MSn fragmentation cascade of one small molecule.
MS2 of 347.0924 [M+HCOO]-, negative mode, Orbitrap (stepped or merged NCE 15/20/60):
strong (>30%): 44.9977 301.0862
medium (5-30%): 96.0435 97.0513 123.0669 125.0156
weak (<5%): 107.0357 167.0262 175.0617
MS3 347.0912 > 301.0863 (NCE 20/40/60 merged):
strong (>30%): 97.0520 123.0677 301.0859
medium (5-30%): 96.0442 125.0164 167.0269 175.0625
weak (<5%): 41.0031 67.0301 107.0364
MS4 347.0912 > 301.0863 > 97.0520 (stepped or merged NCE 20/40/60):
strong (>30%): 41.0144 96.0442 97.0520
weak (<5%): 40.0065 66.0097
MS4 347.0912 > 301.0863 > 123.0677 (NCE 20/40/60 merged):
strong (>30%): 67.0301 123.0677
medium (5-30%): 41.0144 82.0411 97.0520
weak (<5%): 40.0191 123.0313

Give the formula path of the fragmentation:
C16H16ClN4O3- -(CH2O2)-> C15H14ClN4O- -(C12H9ClO)-> C3H5N4-
formula	C15H15ClN4O
smiles	o1c(CNc2n[nH]c(C)n2)ccc1-c1cccc(Cl)c1C
